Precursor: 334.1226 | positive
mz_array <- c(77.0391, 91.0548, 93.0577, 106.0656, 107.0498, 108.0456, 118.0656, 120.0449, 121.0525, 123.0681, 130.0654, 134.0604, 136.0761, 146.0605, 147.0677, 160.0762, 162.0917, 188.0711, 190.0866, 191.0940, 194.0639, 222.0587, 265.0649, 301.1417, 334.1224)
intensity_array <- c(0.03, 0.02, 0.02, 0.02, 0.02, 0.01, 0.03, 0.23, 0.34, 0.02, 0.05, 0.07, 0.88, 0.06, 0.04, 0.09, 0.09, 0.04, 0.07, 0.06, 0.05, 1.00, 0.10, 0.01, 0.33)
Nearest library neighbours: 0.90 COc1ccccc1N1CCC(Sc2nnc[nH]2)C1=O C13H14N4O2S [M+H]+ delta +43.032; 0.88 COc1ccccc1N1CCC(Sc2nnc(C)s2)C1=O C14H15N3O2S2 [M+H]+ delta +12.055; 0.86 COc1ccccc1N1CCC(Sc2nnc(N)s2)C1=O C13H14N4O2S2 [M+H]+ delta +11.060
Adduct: [M+H]+
Which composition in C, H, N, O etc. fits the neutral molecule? C16H19N3O3S
MS2 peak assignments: 222.0587 C11H12NO2S+; 136.0761 C8H10NO+; 121.0525 C7H7NO+
Which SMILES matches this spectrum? CCCc1nnc(SC2CCN(c3ccccc3OC)C2=O)o1
Instrument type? Bruker timsTOF Pro 2
Collision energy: stepped 20/40/60 eV
Collision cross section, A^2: 178.8
